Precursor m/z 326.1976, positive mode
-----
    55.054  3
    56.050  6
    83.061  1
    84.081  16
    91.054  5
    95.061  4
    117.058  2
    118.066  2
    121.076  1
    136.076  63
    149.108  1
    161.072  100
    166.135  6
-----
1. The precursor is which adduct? [M+H]+
2. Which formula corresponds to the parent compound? C18H23N5O
3. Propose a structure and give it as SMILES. Cn1nccc1C1CCN(C(=O)Nc2ccc3c(n2)CCC3)CC1
4. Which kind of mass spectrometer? Orbitrap ID-X
5. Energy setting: NCE 60%
